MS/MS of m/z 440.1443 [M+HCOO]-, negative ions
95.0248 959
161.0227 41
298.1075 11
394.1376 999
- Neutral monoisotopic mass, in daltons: 395.1457
- Possible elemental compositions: C19H20F3N3O3 (+1.1 ppm), C11H25ClF3N7OS (-5.3 ppm), C11H22ClN9O5 (+7.2 ppm), C10H24ClF2N7O5 (-8.7 ppm); 126 CHNOPSFCl formulas within 10 ppm
- Molecular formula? C19H20F3N3O3
- Precursor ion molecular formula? C20H21F3N3O5-
- Ring/double-bond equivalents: 10
- Annotation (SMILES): O=C(COc1ccc(C(F)(F)F)cc1)NC1CCC(Oc2cnccn2)CC1
- Which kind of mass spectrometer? Bruker timsTOF Pro 2
- Which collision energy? 20 eV
- Collision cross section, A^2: 208.1
